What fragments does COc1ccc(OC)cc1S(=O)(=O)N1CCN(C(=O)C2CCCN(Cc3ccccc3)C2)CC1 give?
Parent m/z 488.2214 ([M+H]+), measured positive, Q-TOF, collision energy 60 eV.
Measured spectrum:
S over 30%: 91.0542 [C7H7+]
M 5 to 30%: 134.0968 [C9H12N+]	174.1281 [C12H16N+]	202.1229 [C13H16NO+]
CCS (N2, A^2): 215.3
